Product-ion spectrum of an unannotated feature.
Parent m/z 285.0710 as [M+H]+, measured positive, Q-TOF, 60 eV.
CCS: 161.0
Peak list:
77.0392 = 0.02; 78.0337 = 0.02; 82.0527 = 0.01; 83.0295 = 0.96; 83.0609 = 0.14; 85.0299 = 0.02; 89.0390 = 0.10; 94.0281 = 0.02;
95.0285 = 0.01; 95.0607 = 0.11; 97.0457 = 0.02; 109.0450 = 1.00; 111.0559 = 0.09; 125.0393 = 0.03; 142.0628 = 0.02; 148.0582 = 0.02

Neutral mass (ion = [M+H]+): 285.0710 - 1.0073 = 284.0637 Da.
Of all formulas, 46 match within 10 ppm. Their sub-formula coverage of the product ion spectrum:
C12H13FN2O3S +2.2 ppm, 100%
C7H8F4N6O2 -2.7 ppm, 100%
C8H12F3N4O2P -4.5 ppm, 100%
Fragments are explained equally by C12H13FN2O3S and C7H8F4N6O2; identified formula C12H13FN2O3S (+2.2 ppm, RDBE 7).
Sub-formulas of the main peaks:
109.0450 C7H6F+, loss of C5H8N2O3S; fluorobenzyl
95.0607 C5H7N2+, loss of C7H7FO3S
89.0390 C7H5+, loss of C5H9FN2O3S
83.0609 C4H7N2+, loss of C8H7FO3S
Bond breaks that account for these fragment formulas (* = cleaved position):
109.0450 *c1c(C)cccc1F
89.0390 *c1cccc(C)c1*
Our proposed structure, Cc1cccc(F)c1S(=O)(=O)NCCc1cnoc1, matches the formula C12H13FN2O3S.
